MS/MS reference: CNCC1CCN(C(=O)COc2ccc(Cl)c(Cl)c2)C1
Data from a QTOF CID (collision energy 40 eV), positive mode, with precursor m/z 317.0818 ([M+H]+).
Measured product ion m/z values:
68.0498   0.051 [C4H6N+] / 70.0660   0.097 [C4H8N+] / 72.0445   0.026 [C3H6NO+] / 82.0655   0.220 [C5H8N+] / 83.0735   0.464 [C5H9N+] /
84.0810   0.219 [C5H10N+] / 85.0526   0.039 [C4H7NO+] / 96.0815   0.173 [C6H10N+] / 97.0889   0.068 [C6H11N+] / 110.0601   0.021 [C6H8NO+] /
110.9998   0.149 [C6H4Cl+] / 112.0762   1.000 [C6H10NO+] / 115.1234   0.046 [C6H15N2+] / 125.0841   0.049 [C7H11NO+] / 127.0996   0.064 [C7H13NO+] /
144.9609   0.184 [C6H3Cl2+] / 146.9767   0.186 [C6H5Cl2+] / 172.9669   0.059 / 174.9718   0.603 [C7H5Cl2O+] / 186.9716   0.022 [C8H5Cl2O+]
CCS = 162.3
